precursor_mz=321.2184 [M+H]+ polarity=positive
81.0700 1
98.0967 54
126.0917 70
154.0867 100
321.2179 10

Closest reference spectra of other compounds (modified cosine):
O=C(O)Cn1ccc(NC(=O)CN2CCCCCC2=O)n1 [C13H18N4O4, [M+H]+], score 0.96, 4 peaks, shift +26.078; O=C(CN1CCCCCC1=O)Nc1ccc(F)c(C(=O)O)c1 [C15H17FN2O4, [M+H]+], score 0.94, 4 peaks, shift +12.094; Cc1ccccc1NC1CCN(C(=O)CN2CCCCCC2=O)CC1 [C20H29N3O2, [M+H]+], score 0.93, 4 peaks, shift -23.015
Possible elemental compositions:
C15H29FN2O4 (0.0 ppm), C16H33O4P (-1.6 ppm), C18H28N2O3 (+3.5 ppm), C16H25FN6 (-4.2 ppm); 16 CHNOPSFCl formulas within 10 ppm
Assigned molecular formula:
C18H28N2O3
Neutral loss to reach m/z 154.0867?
C10H17NO
Structure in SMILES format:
O=C1CCCCCN1CC(=O)N1CC2(CCOCC2)C1C1CC1
Instrument:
Bruker timsTOF Pro 2
Collision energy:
20/40/60 eV combined
Collision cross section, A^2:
177.0
